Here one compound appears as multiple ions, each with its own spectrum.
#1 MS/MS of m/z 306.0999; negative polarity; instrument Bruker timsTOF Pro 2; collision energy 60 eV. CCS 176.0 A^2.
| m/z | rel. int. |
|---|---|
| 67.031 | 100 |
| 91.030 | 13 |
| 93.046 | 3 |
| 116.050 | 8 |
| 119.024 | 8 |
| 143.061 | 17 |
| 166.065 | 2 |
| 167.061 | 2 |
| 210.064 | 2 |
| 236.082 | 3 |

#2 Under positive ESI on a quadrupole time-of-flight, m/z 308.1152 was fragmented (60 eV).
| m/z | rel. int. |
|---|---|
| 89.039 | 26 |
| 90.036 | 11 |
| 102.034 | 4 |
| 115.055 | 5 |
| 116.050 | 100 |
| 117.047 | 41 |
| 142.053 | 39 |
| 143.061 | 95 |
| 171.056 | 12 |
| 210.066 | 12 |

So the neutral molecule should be 307.1072 from 306.0999 as [M-H]-, 307.1079 from 308.1152 as [M+H]+.
1. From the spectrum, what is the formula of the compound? C16H13N5O2
2. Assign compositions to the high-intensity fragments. from the [M+H]+ precursor, 210.066 C12H8N3O+; 171.056 C10H7N2O+; 143.061 C9H7N2+; 142.053 C9H6N2+; 89.039 C7H5+
3. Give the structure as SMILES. NC(=O)c1cccc(NC(=O)c2cccc(-n3cccn3)c2)n1
4. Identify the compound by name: 6-[3-(1H-pyrazol-1-yl)benzamido]pyridine-2-carboxamide
